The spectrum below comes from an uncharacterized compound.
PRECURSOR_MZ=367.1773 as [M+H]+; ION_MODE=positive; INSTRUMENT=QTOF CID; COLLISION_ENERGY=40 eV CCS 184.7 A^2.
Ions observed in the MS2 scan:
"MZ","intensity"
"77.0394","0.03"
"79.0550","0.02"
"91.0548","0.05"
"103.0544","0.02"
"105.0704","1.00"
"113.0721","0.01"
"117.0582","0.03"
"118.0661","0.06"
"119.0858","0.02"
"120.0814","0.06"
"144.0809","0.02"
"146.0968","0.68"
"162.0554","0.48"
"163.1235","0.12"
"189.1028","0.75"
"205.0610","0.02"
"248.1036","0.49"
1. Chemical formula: C20H22N4O3
2. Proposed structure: C1c2ccccc2CN1CCNC(=O)NCCn1c(=O)oc2ccccc21
3. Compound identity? 3-[2-(2,3-dihydro-1H-isoindol-2-yl)ethyl]-1-[2-(2-oxo-2,3-dihydro-1,3-benzoxazol-3-yl)ethyl]urea
